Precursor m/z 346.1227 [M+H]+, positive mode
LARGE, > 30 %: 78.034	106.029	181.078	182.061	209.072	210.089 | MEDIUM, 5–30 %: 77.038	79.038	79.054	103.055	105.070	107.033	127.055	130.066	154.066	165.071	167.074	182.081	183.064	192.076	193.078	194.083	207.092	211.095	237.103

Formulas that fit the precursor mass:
C11H25Cl2N5OS (-0.8 ppm), C17H19N3O3S (+2.1 ppm), C15H21FNO5P (+3.7 ppm); 73 CHNOPSFCl formulas within 10 ppm
Molecular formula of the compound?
C17H19N3O3S
Are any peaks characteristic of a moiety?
77.038 = phenyl
Structure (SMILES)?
CN(C)S(=O)(=O)c1ccc2c(c1)N(C(=O)c1cccnc1)CCC2
Instrument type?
Bruker timsTOF Pro 2
Energy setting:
60 eV
CCS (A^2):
176.6
